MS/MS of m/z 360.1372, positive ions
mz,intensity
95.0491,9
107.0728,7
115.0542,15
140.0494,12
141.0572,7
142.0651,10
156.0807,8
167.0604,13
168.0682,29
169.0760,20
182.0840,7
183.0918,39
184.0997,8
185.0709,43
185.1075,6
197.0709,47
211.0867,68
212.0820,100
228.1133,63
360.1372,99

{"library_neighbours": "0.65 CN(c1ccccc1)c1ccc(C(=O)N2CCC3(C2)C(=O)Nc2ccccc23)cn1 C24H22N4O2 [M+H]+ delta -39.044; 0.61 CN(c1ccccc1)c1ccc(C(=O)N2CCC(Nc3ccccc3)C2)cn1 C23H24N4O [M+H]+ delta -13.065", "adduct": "[M+H]+", "candidate_formulas": "C21H17F4N (+0.6 ppm), C18H21N3O3S (-1.2 ppm), C26H17NO (-3.0 ppm), C19H22NO4P (+3.6 ppm); 40 CHNOPSFCl formulas within 5 ppm", "formula": "C18H21N3O3S", "precursor_ion": "C18H22N3O3S+", "smiles": "n1cc(C(=O)NC2CCS(=O)(=O)CC2)ccc1N(C)c1ccccc1", "instrument": "Orbitrap ID-X, MSn scans merged into one pseudo-MS2", "collision_energy": "stepped or merged NCE 20/40/60"}
